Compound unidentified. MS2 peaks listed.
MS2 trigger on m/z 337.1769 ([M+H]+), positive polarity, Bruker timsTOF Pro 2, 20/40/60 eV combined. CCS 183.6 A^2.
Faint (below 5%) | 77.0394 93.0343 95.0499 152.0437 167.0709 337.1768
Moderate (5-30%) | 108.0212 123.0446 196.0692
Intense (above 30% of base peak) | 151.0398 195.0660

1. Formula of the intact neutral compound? C17H24N2O5
2. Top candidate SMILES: C1CN2CCN(C(=O)c3ccc(OC)c(OCCO)c3)CC2CO1
3. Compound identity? 2-(2-methoxy-5-{octahydropyrazino[2,1-c][1,4]oxazine-8-carbonyl}phenoxy)ethan-1-ol
